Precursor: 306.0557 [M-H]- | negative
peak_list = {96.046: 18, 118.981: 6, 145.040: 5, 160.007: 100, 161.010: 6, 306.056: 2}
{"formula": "C13H13N3O4S", "name": "4-[(3,5-dimethyl-1,2-oxazol-4-yl)sulfonyl]-1,2,3,4-tetrahydroquinoxalin-2-one", "smiles": "Cc1noc(C)c1S(=O)(=O)N1CC(=O)Nc2ccccc21", "instrument": "Bruker timsTOF Pro 2", "collision_energy": "20 eV", "ccs": "156.8"}
